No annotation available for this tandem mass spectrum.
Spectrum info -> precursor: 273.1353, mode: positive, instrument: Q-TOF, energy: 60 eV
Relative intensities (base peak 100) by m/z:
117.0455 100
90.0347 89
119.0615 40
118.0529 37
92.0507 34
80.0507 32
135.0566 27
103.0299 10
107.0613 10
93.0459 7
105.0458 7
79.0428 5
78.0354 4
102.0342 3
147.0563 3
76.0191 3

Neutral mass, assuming [M+H]+: 273.1353 - 1.0073 = 272.1280 Da.
20 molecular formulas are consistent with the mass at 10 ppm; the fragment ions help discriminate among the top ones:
C11H17FN4O3 -1.6 ppm, 72%
C14H16N4O2 +2.6 ppm, 99%
C12H21N2O3P -3.5 ppm, 72%
C9H17ClN8 +5.7 ppm, 71%
Chosen: C14H16N4O2. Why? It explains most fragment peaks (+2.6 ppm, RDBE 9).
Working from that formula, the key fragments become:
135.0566 C7H7N2O+, loss of C7H10N2O
119.0615 C7H7N2+, loss of C7H10N2O2
118.0529 C7H6N2+, loss of C7H11N2O2
117.0455 C7H5N2+, loss of C7H12N2O2
92.0507 C6H6N+, loss of C8H11N3O2
90.0347 C6H4N+, loss of C8H13N3O2
80.0507 C5H6N+, loss of C9H11N3O2
Assigned: 4-methyl-1-{[5-(2-methylpropyl)-1,2,4-oxadiazol-3-yl]methyl}-2-oxo-1,2-dihydropyridine-3-carbonitrile / C14H16N4O2 / C(#N)c1c(C)ccn(Cc2noc(CC(C)C)n2)c1=O
